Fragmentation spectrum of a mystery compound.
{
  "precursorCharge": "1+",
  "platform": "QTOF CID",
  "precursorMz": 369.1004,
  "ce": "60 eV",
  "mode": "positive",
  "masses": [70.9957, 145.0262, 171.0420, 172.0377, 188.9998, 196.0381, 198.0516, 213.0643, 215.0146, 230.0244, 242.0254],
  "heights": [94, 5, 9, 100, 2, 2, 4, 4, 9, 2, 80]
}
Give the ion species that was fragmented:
[M+H]+
Write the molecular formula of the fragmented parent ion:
C16H16F3N4OS+
List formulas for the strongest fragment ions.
242.0254 C11H7F3NS+; 145.0262 C7H4F3+
Loss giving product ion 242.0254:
C5H9N3O
Elemental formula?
C16H15F3N4OS
Proposed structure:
Cc1nc(CN(C)Cc2csc(-c3ccc(C(F)(F)F)cc3)n2)no1
